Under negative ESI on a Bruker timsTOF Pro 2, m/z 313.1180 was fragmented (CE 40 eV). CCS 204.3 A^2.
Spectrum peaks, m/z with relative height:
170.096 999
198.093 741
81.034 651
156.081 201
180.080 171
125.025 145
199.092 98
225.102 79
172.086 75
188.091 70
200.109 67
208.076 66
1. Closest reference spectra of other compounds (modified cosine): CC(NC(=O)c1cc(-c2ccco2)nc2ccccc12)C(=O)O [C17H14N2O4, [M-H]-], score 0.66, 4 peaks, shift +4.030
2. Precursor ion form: [M-H]-
3. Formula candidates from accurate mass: C12H18F4N2O3 (-0.3 ppm), C11H19N6O3P (-1.1 ppm), C17H18N2O4 (-4.4 ppm), C14H28Cl2OS (+4.7 ppm), C10H18N8O2S (-6.6 ppm); 48 CHNOPSFCl formulas within 10 ppm
4. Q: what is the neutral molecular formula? C17H18N2O4
5. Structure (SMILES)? Cc1cccc(C2C(=O)NCCN2Cc2occc2C(=O)O)c1
